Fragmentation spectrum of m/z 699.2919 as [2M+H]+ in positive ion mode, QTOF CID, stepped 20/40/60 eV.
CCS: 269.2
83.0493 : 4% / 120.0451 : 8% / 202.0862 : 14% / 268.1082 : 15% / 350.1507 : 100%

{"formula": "C20H19N3O3", "smiles": "o1c(C)nc2cc(NC(=O)c3ccc(NC(=O)C4CC4C)cc3)ccc12"}
